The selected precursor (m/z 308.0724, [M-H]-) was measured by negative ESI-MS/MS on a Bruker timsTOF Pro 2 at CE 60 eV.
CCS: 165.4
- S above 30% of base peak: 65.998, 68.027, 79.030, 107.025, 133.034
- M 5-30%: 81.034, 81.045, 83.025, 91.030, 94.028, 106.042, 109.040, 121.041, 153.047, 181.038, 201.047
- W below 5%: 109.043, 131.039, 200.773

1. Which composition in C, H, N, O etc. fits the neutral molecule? C13H13ClFN5O
2. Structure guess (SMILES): N(C(=O)c1ccc(F)cc1Cl)C1CNCC1n1ccnn1
3. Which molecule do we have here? 2-chloro-4-fluoro-N-[(3R,4S)-4-(1H-1,2,3-triazol-1-yl)pyrrolidin-3-yl]benzamide
